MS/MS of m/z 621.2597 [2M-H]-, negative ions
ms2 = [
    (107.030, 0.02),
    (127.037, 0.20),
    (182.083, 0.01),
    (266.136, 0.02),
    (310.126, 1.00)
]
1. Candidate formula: C16H19F2NO3
2. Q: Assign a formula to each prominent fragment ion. 310.126 C16H18F2NO3-, 127.037 C7H5F2-
3. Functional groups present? carboxylic acid; amide; benzene ring; piperidine; aryl fluoride
4. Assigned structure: Cc1cc(F)c(C(=O)N2CCCCC2CCC(=O)O)cc1F
5. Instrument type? Bruker timsTOF Pro 2
6. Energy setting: stepped 20/40/60 eV
7. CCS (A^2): 233.9
